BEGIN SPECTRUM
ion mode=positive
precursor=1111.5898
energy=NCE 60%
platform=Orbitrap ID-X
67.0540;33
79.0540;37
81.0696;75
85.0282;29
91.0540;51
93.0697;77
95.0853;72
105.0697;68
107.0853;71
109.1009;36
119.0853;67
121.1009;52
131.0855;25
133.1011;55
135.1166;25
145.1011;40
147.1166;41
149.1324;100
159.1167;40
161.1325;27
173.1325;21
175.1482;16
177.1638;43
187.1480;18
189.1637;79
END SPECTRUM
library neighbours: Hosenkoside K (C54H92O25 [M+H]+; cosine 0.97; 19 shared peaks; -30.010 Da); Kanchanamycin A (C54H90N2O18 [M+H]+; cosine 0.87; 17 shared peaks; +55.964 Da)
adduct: [M+H]+
formula: C53H90O24
rdbe: 9
class: Lipids and lipid-like molecules > Prenol lipids
np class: Terpenoids > Triterpenoids > Oleanane triterpenoids
smiles: CC(COC1OC(CO)C(O)C(O)C1O)C1CCC2(CCC3(C)C(CCC4C5(C)CCC(OC6OC(CO)C(O)C(O)C6OC6OCC(O)C(O)C6O)C(C)(COC6OC(CO)C(O)C(O)C6O)C5CCC43C)C2O)CO1
name: Hosenkoside M
reported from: Impatiens balsamina
